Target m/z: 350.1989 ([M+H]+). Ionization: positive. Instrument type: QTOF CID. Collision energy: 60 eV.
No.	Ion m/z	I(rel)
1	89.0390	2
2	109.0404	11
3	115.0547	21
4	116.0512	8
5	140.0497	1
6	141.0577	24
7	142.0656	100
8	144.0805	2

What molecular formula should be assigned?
C20H23N5O
Can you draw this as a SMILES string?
C1CCN(Cc2ccc3ncccc3c2)C1CNC(=O)c1cnn(C)c1
